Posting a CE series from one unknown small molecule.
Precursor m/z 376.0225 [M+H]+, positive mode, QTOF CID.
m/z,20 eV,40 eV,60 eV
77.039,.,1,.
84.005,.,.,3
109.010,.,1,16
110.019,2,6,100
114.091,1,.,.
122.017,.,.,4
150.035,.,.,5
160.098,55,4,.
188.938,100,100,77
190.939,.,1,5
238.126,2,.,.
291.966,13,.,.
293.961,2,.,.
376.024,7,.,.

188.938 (C6H6BrS+) is most intense at low collision energy but is overtaken by 110.019 (C6H6S+) at high collision energy.
Which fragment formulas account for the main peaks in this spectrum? 291.966 C9H11BrNO3S+; 188.938 C6H6BrS+; 160.098 C7H14NO3+; 110.019 C6H6S+; 109.010 C6H5S+
Based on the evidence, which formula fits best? C14H18BrNO4S
Give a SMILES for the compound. CC(C(=O)N(CC(=O)O)C1CCOCC1)c1ccc(Br)s1
